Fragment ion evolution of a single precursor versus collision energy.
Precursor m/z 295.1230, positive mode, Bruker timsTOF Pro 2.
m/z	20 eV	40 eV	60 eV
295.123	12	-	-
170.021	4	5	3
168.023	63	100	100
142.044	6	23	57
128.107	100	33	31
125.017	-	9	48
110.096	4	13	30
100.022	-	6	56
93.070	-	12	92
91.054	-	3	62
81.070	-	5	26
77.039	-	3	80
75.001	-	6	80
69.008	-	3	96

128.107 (C7H14NO+) is most intense at low collision energy but is overtaken by 168.023 (C6H6N3OS+) at high collision energy.
ADDUCT	[M+H]+
FRAGMENTS	168.023 C6H6N3OS+, 142.044 C5H8N3S+, 128.107 C7H14NO+, 125.017 C5H5N2S+, 110.096 C7H12N+, 93.070 C7H9+, 91.054 C7H7+, 81.070 C6H9+
FORMULA	C13H18N4O2S
SMILES	O=C(Nc1nnc(C2CC2)s1)NC1CC2CC(O)C1C2
NAME	1-(5-cyclopropyl-1,3,4-thiadiazol-2-yl)-3-[(1RS,2RS&,4SR,6SR&)-6-hydroxybicyclo[2.2.1]heptan-2-yl]urea
